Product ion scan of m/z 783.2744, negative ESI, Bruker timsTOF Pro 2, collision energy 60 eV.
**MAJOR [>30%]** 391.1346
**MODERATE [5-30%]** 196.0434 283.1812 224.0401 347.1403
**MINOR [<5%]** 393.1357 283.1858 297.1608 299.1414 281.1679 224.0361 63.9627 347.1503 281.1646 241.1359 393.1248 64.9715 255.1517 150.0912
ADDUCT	[2M-H]-
FORMULA	C19H24N2O5S
FRAGMENTS	299.1414 C17H19N2O3-, 297.1608 C18H21N2O2-, 196.0434 C9H10NO2S-
SMILES	O=C(O)C1CC2CCCCC2N1C(=O)c1ccc(N2CCCS2(=O)=O)cc1
